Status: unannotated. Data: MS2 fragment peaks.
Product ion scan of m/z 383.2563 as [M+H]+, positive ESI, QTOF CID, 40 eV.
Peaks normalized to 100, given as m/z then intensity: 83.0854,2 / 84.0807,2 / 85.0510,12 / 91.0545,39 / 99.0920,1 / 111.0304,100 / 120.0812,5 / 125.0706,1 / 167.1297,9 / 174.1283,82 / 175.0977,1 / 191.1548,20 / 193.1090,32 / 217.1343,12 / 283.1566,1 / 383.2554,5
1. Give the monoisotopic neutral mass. 382.2481
2. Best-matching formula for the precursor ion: C21H31N6O+
3. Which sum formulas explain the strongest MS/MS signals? 174.1283 C12H16N+; 111.0304 C3H3N4O+; 91.0545 C7H7+
4. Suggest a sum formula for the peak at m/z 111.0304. C3H3N4O+
5. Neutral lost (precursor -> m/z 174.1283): C9H15N5O
6. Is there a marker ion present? 91.0545 = benzyl/tropylium
7. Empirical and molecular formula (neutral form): C21H30N6O
8. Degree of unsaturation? 10
9. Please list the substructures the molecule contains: tertiary amine; urea; benzene ring; pyrrolidine
10. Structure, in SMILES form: O=C(NCC1CCCN1Cc1ccccc1)Nc1ncn(C2CCCCC2)n1
